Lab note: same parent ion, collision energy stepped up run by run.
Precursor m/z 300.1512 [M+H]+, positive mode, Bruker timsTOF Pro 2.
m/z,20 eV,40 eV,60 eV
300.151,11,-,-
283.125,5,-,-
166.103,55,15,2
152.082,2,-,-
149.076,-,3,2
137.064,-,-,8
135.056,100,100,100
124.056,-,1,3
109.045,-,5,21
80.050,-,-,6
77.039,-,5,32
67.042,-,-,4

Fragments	166.103 C10H13FN+; 135.056 C7H7N2O+; 109.045 C7H6F+; 77.039 C6H5+
Formula	C17H18FN3O
Smiles	O=C(NC1(Cc2ccc(F)cc2)CC1)c1n[nH]c2c1CCC2
